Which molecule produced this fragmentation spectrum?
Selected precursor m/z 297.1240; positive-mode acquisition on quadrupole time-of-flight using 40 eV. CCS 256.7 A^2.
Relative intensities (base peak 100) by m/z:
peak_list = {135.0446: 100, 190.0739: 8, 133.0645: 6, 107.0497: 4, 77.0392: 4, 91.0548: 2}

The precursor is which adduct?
[M+H]+
Can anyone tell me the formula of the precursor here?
C17H17N2O3+
Write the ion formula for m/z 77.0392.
C6H5+
Substructure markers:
77.0392 = phenyl
Neutral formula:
C17H16N2O3
Q: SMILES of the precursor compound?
COc1ccc(-c2nnc(COc3cccc(C)c3)o2)cc1
